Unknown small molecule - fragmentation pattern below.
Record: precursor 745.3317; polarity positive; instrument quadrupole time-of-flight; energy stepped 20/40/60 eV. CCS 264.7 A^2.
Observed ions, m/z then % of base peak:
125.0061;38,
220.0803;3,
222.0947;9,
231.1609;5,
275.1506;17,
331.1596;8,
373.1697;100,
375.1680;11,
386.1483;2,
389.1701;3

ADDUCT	[2M+H]+
FORMULA	C19H24N4O2S
SMILES	CC(=O)N(Cc1cncnc1)C1CCCN(C(=O)c2ccc(C)s2)CC1
